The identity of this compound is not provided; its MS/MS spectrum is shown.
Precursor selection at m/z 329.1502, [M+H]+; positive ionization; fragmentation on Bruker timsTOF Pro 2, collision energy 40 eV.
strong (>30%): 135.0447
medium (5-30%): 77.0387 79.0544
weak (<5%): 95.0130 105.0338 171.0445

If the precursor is [M+H]+, then M = 329.1502 - 1.0073 = 328.1429 Da.
Taking C18H20N2O4 from the 50 candidates at 10 ppm (+1.9 ppm error, RDBE 10).
Product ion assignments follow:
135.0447 C8H7O2+, loss of C10H14N2O2
105.0338 C7H5O+, loss of C11H16N2O3
95.0130 C5H3O2+, loss of C13H18N2O2
79.0544 C6H7+, loss of C12H14N2O4
77.0387 C6H5+, loss of C12H16N2O4; phenyl
Pretty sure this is O=C(c1ccoc1)N1CCC(NCc2cccc3c2OCO3)CC1 - formula checks out as C18H20N2O4.
